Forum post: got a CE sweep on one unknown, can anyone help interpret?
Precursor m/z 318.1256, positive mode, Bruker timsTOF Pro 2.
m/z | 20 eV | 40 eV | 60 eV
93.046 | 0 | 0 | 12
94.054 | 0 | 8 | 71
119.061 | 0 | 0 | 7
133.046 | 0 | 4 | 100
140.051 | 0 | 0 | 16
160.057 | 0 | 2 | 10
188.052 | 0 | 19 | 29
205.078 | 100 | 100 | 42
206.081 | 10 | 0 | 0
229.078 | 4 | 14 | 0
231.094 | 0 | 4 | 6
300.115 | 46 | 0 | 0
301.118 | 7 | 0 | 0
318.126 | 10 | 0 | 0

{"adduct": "[M+H]+", "fragments": "300.115 C16H15FN3O2+; 229.078 C13H10FN2O+; 205.078 C11H10FN2O+; 188.052 C11H7FNO+; 160.057 C10H7FN+", "formula": "C16H16FN3O3", "smiles": "CC(=O)NC(C)C(=O)Nc1ccc(Oc2ccc(F)cc2)cn1"}
